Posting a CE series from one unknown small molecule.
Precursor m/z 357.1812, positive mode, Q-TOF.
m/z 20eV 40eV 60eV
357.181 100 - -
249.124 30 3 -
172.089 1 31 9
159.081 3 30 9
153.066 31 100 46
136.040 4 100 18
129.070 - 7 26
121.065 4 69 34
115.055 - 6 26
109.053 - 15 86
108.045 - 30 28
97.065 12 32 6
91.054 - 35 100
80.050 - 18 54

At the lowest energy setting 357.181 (C20H25N2O4+) is the base peak; at the highest, 91.054 (C7H7+) is.
Adduct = [M+H]+
Fragments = 249.124 C13H17N2O3+; 172.089 C12H12O+; 159.081 C11H11O+; 153.066 C7H9N2O2+; 136.040 C7H6NO2+; 129.070 C10H9+; 121.065 C8H9O+; 115.055 C9H7+
Formula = C20H24N2O4
Smiles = COc1ccccc1C1(CNC(=O)c2ccn(C)c(=O)c2)CCOCC1
